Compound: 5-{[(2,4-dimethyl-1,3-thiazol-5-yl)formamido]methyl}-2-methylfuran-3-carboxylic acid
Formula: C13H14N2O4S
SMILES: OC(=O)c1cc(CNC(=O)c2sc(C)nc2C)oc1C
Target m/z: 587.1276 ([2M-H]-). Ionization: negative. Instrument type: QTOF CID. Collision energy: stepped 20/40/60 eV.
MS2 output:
strong (>30%): 293.0602 [C13H13N2O4S-]
medium (5-30%): 208.0448
Ion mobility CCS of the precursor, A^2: 251.0
